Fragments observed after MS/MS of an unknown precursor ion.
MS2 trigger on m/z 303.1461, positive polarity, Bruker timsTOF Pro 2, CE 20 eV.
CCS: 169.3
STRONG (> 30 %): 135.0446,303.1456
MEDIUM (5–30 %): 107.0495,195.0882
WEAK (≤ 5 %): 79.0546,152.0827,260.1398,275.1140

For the [M+H]+ case the neutral comes to 303.1461 - 1.0073 = 302.1388 Da.
Within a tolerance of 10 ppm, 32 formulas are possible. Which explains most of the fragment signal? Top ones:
C12H19FN4O4 -0.7 ppm, 100%
C13H23N2O4P -2.4 ppm, 100%
C15H18N4O3 +3.1 ppm, 100%
C10H19ClN8O +5.9 ppm, 100%
Equal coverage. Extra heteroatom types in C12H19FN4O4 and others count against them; C15H18N4O3 stands (+3.1 ppm, RDBE 9).
Interpretation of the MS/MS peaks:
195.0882 C8H11N4O2+, loss of C7H8O
135.0446 C8H7O2+, loss of C7H12N4O
107.0495 C7H7O+, loss of C8H12N4O2
For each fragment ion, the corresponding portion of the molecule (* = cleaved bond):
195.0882 *C(=O)N1CCCC(c2nnc(N)o2)C1
135.0446 *C(=O)c1ccoc1C1CC1
107.0495 *c1ccoc1C1CC1
The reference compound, Nc1nnc(C2CCCN(C(=O)c3ccoc3C3CC3)C2)o1, has the formula C15H18N4O3.
